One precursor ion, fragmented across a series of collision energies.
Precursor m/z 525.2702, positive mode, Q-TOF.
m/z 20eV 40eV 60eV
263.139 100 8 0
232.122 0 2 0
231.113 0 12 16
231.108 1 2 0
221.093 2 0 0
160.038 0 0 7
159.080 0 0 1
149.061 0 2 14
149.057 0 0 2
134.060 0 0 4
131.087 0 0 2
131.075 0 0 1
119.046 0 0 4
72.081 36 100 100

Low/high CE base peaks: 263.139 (C14H19N2O3+) / 72.081 (C4H10N+).
ADDUCT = [2M+H]+
FORMULA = C14H18N2O3
SMILES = c1c(CNC(=O)NC2CC2C)cccc1C(=O)OC
